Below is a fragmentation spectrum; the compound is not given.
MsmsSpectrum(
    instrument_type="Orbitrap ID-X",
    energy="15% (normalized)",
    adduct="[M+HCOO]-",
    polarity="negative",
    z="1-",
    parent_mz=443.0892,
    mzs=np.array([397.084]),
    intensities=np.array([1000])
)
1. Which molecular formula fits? C18H17F3N2O3S
2. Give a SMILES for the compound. O=C(Nc1ccc(N2CCCCS2(=O)=O)cc1)c1ccccc1C(F)(F)F
